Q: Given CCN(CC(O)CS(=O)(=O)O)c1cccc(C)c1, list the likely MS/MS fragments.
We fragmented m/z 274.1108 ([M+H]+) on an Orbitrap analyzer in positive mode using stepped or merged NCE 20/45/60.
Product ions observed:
274.111	999	C12H20NO4S+
256.101	78	C12H18NO3S+
174.128	201	C12H16N+
146.096	243	C10H12N+
145.089	58	C10H11N+
144.081	118	C10H10N+
136.112	58	C9H14N+
135.104	268	C9H13N+
132.081	92	C9H10N+
131.073	141	C9H9N+
120.081	993	C8H10N+
118.065	72	C8H8N+
